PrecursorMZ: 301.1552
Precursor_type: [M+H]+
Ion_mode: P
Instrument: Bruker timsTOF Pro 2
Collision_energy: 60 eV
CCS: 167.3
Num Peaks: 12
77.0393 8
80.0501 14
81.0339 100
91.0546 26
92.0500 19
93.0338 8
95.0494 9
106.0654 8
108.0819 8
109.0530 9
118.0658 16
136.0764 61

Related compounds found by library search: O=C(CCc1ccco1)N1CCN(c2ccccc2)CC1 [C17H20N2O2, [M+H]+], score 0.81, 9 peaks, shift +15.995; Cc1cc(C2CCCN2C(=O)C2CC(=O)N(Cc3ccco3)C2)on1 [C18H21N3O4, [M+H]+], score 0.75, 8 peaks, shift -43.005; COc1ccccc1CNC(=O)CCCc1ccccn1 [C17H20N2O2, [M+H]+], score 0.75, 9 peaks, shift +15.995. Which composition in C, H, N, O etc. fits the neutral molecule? C17H20N2O3. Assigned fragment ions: 136.0764 C8H10NO+, 118.0658 C8H8N+, 109.0530 C6H7NO+, 95.0494 C6H7O+, 92.0500 C6H6N+, 81.0339 C5H5O+, 80.0501 C5H6N+, 77.0393 C6H5+. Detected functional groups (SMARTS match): amide; phenol; aniline nitrogen; benzene ring; piperazine; furan. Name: 3-(furan-2-yl)-1-[4-(2-hydroxyphenyl)piperazin-1-yl]propan-1-one. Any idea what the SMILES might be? C(CC(=O)N1CCN(c2ccccc2O)CC1)c1ccco1.
